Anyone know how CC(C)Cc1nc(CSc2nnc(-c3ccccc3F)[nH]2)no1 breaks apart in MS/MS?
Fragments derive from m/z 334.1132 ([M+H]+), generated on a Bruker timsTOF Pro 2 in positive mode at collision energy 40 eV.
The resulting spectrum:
m/z | Height
84.0810 | 10
122.0404 | 23
137.0508 | 5
138.0591 | 10
149.0514 | 6
164.0619 | 11
179.0077 | 5
195.0265 | 16
196.0345 | 100
198.0311 | 6
208.0344 | 8
250.0560 | 13
CCS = 176.7
